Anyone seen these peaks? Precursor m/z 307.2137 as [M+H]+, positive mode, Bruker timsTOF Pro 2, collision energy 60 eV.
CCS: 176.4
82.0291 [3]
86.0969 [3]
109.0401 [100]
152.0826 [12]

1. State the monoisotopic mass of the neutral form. 306.2056
2. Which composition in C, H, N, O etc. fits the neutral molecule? C16H26N4O2
3. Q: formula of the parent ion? C16H27N4O2+
4. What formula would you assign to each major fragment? 152.0826 C7H10N3O+, 109.0401 C5H5N2O+, 86.0969 C5H12N+
5. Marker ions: 86.0969 = leucine/isoleucine immonium
6. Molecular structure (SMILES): Cc1nn(C(C)C)cc1C(=O)N1CCNC(=O)C1CC(C)C
